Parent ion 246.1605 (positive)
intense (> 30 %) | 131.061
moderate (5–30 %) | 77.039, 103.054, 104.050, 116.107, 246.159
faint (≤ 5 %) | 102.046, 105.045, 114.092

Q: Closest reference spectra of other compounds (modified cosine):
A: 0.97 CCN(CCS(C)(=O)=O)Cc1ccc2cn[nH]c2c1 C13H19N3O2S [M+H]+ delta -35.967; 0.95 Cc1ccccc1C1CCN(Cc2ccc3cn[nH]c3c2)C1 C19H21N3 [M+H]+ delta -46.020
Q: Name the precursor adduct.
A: [M+H]+
Q: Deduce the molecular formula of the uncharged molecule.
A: C14H19N3O
Q: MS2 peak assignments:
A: 131.061 C8H7N2+, 116.107 C6H14NO+, 77.039 C6H5+
Q: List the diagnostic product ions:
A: 77.039 = phenyl
Q: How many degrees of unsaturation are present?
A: 7
Q: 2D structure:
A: CC1CCOCCN1Cc1ccc2cn[nH]c2c1
Q: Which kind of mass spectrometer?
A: Bruker timsTOF Pro 2
Q: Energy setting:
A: stepped 20/40/60 eV
Q: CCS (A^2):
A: 157.8
